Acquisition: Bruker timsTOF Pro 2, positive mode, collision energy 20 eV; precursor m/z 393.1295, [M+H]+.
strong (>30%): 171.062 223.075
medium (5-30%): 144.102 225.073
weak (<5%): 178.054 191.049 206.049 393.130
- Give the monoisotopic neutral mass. 392.1217
- So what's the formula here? C16H22F2N2O5S
- Predicted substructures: ester, methoxy, sulfonamide, benzene ring, piperidine
- Connectivity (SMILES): COC(=O)C1CCN(S(=O)(=O)NC(C)c2ccc(OC(F)F)cc2)CC1
- Structure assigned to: methyl 1-({1-[4-(difluoromethoxy)phenyl]ethyl}sulfamoyl)piperidine-4-carboxylate
